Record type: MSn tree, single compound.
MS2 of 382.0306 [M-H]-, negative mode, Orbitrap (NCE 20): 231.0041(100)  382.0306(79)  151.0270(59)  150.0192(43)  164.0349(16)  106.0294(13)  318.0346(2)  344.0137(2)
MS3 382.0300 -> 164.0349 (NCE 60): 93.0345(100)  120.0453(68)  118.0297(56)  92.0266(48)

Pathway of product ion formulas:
C15H7F7NO3- -(C7HF7)-> C8H6NO3-
1. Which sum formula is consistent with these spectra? C15H8F7NO3
2. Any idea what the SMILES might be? O=C(O)c1cc(NCc2c(F)c(F)c(C(F)(F)F)c(F)c2F)ccc1O
3. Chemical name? Nelonemdaz
